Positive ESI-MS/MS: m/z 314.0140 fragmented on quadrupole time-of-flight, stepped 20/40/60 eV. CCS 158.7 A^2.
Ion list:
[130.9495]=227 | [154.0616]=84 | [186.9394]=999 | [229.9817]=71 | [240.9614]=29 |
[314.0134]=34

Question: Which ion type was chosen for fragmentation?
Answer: [M+H]+
Question: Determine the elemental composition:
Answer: C11H12BrN3O3
Question: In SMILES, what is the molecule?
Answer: Cc1nc(CN(C)C(=O)c2oc(Br)cc2C)no1
Question: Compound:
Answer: 5-bromo-N,3-dimethyl-N-[(5-methyl-1,2,4-oxadiazol-3-yl)methyl]furan-2-carboxamide
